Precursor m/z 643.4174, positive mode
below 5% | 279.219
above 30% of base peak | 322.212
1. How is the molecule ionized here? [2M+H]+
2. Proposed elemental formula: C17H27N3O3
3. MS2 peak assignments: 322.212 C17H28N3O3+
4. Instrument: Bruker timsTOF Pro 2
5. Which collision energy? 20 eV
6. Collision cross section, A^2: 257.4
